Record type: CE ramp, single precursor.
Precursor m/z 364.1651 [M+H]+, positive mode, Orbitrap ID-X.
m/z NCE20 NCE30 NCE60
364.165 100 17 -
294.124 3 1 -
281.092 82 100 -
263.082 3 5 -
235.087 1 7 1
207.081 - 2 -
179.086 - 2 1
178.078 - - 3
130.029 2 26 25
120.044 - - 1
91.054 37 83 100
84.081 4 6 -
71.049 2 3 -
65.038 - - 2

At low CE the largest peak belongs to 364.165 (C21H22N3O3+); by high CE, 91.054 (C7H7+) is largest.
fragments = 130.029 C8H4NO+, 91.054 C7H7+
formula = C21H21N3O3
smiles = CN(C(=O)c1nn(Cc2ccccc2)c(=O)c2ccccc12)C1CCOC1
